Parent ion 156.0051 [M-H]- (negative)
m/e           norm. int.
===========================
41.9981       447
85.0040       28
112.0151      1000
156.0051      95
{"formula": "C4H3N3O4", "diagnostic_ions": "41.9981 = cyanate", "class": "Triazines / Triazinones", "smiles": "O=C(O)c1nc(=O)[nH]c(=O)[nH]1", "name": "Oxonic Acid", "instrument": "Orbitrap ID-X", "collision_energy": "15% (normalized)"}
